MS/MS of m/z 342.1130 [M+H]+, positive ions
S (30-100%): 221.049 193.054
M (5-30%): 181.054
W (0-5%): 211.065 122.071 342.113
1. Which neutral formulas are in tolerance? C15H15N7OS (-0.5 ppm), C16H21Cl2N3O (-1.3 ppm), C22H15NO3 (+1.6 ppm), C14H19N3O5S (+3.5 ppm), C13H22Cl2FN3O2 (-4.7 ppm); 37 CHNOPSFCl formulas within 5 ppm
2. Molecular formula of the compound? C15H15N7OS
3. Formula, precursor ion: C15H16N7OS+
4. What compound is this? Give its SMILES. Cc1cc(C)n2nc(SCC(=O)NN=Cc3cccnc3)nc2n1
5. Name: 2-[(5,7-dimethyl[1,2,4]triazolo[1,5-a]pyrimidin-2-yl)sulfanyl]-N'-(3-pyridinylmethylene)acetohydrazide
6. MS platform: Orbitrap ID-X
7. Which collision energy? NCE 30%
